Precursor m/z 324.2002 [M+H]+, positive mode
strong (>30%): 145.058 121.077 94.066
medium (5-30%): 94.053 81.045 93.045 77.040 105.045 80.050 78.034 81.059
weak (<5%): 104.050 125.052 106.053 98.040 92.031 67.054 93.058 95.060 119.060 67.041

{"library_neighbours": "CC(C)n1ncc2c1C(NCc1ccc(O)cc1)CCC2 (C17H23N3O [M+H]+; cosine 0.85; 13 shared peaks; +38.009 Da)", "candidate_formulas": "C16H23F2N5 (+2.4 ppm), C14H29NO7 (-4.6 ppm), C15H33NO2S2 (-7.3 ppm); 16 CHNOPSFCl formulas within 10 ppm", "formula": "C16H23F2N5", "fragments": "145.058 C6H7F2N2+, 121.077 C7H9N2+, 105.045 C6H5N2+, 94.066 C6H8N+, 93.045 C5H5N2+, 81.045 C4H5N2+, 80.050 C5H6N+, 78.034 C5H4N+", "groups": "secondary amine, pyrazole", "smiles": "CC(C)n1ncc2c1C(NCc1cnn(CC(F)F)c1)CCC2", "instrument": "Bruker timsTOF Pro 2", "collision_energy": "60 eV", "ccs": "171.5"}
